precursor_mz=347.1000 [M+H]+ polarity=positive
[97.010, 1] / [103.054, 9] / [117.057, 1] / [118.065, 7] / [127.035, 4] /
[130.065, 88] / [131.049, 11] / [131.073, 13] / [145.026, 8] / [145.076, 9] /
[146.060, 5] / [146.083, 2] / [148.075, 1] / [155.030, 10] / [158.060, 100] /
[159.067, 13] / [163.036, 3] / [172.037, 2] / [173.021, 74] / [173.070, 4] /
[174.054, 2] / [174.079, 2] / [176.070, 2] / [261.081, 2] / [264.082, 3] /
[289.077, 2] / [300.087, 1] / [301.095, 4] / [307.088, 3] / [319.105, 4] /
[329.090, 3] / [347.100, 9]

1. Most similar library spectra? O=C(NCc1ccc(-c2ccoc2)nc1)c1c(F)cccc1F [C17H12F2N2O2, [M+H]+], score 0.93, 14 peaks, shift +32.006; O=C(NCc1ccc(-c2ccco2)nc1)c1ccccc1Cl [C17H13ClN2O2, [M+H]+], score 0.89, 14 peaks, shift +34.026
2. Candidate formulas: C18H13F3N2O2 (-0.5 ppm), C8H20ClFN8S2 (+0.7 ppm), C15H17ClF6 (+1.2 ppm), C10H20FN2O8P (-4.1 ppm), C14H15N6O3P (-4.6 ppm); 49 CHNOPSFCl formulas within 5 ppm
3. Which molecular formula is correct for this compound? C18H13F3N2O2
4. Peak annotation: 173.021 C8H4F3O+, 159.067 C10H9NO+, 158.060 C10H8NO+, 155.030 C8H5F2O+, 145.076 C9H9N2+, 145.026 C7H4F3+, 131.073 C9H9N+, 130.065 C9H8N+
5. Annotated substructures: amide, benzene ring, pyridine, furan, trifluoromethyl
6. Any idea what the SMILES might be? O=C(NCc1ccc(-c2ccco2)nc1)c1cccc(C(F)(F)F)c1
7. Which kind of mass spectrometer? Orbitrap ID-X
8. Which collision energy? NCE 60%
